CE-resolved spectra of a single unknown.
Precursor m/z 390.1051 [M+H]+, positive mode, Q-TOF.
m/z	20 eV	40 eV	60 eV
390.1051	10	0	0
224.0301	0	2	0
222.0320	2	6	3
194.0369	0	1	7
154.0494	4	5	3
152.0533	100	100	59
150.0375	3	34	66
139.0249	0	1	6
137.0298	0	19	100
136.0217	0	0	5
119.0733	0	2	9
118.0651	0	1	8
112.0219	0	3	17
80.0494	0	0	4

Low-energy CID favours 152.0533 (C8H10NS+), whereas high-energy CID favours 137.0298 (C7H7NS+).
{"fragments": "152.0533 C8H10NS+; 150.0375 C8H8NS+; 137.0298 C7H7NS+; 112.0219 C5H6NS+", "formula": "C19H20ClN3O2S", "name": "2-chloro-N-[cyclopropyl(4-methyl-1,3-thiazol-2-yl)methyl]-5-(2-oxopyrrolidin-1-yl)benzamide", "smiles": "Cc1csc(C(NC(=O)c2cc(N3CCCC3=O)ccc2Cl)C2CC2)n1"}
